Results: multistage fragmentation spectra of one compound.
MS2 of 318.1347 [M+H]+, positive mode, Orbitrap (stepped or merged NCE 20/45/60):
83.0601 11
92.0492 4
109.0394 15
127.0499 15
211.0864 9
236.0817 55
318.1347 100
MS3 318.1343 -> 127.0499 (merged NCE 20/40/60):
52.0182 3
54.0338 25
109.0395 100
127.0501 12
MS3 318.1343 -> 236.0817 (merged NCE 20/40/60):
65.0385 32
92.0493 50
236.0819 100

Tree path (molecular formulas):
C18H16N5O+ -(C4H6N2)-> C14H10N3O+
FORMULA: C18H15N5O
SMILES: Cn1ccc(C(=O)Nc2ccc(-c3nc4ccccc4[nH]3)cc2)n1
